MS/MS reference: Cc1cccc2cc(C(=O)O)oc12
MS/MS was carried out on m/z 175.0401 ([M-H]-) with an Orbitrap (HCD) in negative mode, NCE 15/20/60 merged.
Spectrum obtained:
peak_mz,Relative intensity,label
41.003,77,
44.998,59,CHO2-
131.050,999,C9H7O-
175.039,46,
